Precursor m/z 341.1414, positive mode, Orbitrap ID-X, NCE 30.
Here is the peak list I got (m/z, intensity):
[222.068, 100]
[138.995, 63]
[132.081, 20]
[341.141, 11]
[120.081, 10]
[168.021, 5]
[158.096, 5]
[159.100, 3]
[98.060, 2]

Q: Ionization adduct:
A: [M+H]+
Q: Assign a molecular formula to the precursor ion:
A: C20H22ClN2O+
Q: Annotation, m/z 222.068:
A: C12H13ClNO+
Q: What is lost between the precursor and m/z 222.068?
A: C8H9N
Q: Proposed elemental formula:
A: C20H21ClN2O
Q: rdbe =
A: 11
Q: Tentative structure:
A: c1cccc2c1CCN2C1CCN(C(=O)c2cccc(Cl)c2)CC1
Q: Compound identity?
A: 1-[1-(3-CHLOROBENZOYL)PIPERIDIN-4-YL]-2,3-DIHYDRO-1H-INDOLE
